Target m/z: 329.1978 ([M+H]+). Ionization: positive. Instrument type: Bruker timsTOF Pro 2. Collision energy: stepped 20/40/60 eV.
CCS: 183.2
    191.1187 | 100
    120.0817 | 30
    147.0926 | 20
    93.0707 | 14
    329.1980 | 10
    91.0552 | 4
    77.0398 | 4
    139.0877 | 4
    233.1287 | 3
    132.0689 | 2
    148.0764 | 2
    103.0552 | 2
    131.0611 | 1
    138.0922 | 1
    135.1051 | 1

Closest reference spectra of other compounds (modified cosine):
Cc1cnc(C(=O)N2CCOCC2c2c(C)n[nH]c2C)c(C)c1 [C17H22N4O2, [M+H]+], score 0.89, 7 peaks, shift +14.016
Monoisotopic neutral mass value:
328.1899
Candidate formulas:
C9H26FN8O2P (+1.5 ppm), C15H25FN4O3 (-1.7 ppm), C18H24N4O2 (+1.8 ppm), C15H28ClF3N2 (+3.7 ppm), C11H21FN10O (+6.5 ppm); 29 CHNOPSFCl formulas within 10 ppm
Q: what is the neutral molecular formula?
C18H24N4O2
Loss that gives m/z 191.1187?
C7H10N2O
Q: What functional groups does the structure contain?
amide; pyridine; morpholine; pyrazole
Best-matching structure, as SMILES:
Cc1n[nH]c(C)c1C1COCCN1C(=O)c1cccc(C(C)C)n1
